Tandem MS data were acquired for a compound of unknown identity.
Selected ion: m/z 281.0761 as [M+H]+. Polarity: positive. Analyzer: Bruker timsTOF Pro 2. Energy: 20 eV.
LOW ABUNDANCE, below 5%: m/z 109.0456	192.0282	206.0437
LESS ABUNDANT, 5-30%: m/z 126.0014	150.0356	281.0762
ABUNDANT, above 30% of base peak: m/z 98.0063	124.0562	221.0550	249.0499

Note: [M+H]+ assumed; M = 281.0761 - 1.0073 = 280.0688 Da.
Candidates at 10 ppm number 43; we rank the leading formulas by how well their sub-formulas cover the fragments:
C13H13FN2O2S +2.3 ppm, 100%
C8H16N4O3S2 +8.7 ppm, 98%
C10H11F3N2O4 +6.2 ppm, 97%
C8H16N4O3S2 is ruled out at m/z 109.0456, a fragment that C13H13FN2O2S explains as C7H6F+.
Going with C13H13FN2O2S here - most fragments fit it, +2.3 ppm off, RDBE 8.
Fragments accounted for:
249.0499 C12H10FN2OS+, loss of methanol (CH4O)
221.0550 C11H10FN2S+, loss of C2H4O2
150.0356 C8H5FNO+, loss of C5H9NOS
124.0562 C7H7FN+, loss of C6H7NO2S
109.0456 C7H6F+, loss of C6H8N2O2S; fluorobenzyl
98.0063 C4H4NS+, loss of C9H10FNO2
Proposed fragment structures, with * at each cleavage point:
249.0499 *Cc1ncc(C(=O)NCc2ccc(F)cc2)s1
150.0356 *C(=O)NCc1ccc(F)cc1
124.0562 *NCc1ccc(F)cc1
109.0456 *Cc1ccc(F)cc1
Pretty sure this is N-[(4-fluorophenyl)methyl]-2-(methoxymethyl)-1,3-thiazole-5-carboxamide, C13H13FN2O2S, SMILES COCc1ncc(C(=O)NCc2ccc(F)cc2)s1.
